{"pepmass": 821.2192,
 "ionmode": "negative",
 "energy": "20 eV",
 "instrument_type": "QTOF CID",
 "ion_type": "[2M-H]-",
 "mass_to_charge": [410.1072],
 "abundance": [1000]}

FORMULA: C22H21NO5S
PRECURSOR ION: C44H41N2O10S2-
